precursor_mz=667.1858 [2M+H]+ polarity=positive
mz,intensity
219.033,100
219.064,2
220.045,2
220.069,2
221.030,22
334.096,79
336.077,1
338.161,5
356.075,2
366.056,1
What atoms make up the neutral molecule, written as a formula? C16H16ClN3O3. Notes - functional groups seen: carboxylic acid; amide; benzene ring; pyrrolidine; pyrazole; aryl chloride. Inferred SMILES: Cc1nn(-c2ccc(Cl)cc2)cc1C(=O)N1CCCC1C(=O)O. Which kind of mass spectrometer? Bruker timsTOF Pro 2. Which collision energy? 40 eV. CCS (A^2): 251.1.
